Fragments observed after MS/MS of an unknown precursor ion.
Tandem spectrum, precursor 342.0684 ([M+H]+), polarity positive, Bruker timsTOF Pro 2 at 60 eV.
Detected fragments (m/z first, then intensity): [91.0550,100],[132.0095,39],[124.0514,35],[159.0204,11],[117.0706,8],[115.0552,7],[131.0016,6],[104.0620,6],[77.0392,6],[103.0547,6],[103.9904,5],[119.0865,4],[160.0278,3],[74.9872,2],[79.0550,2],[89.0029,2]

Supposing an [M+H]+ ion, M works out to 342.0684 - 1.0073 = 341.0611 Da.
Formula: C14H16ClN3O3S, +3.0 ppm, RDBE 8 (one of 104 candidates at 10 ppm).
Can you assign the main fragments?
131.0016 C4H4ClN2O+, loss of C10H13NO2S
124.0514 C5H6N3O+, loss of C9H11ClO2S
119.0865 C9H11+, loss of C5H6ClN3O3S
117.0706 C9H9+, loss of C5H8ClN3O3S
104.0620 C8H8+, loss of C6H9ClN3O3S
103.0547 C8H7+, loss of C6H10ClN3O3S
91.0550 C7H7+, loss of C7H10ClN3O3S; benzyl/tropylium
77.0392 C6H5+, loss of C8H12ClN3O3S; phenyl
Fragments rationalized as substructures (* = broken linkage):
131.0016 *c1cnn(*)c(=O)c1Cl
124.0514 *Nc1cnn(C)c(=O)c1*
119.0865 *c1ccc(CCC)cc1
117.0706 *c1ccc(CCC)cc1
So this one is N-(5-chloro-1-methyl-6-oxo-1,6-dihydropyridazin-4-yl)-4-propylbenzene-1-sulfonamide, C14H16ClN3O3S, with SMILES C(CC)c1ccc(S(=O)(=O)Nc2cnn(C)c(=O)c2Cl)cc1.
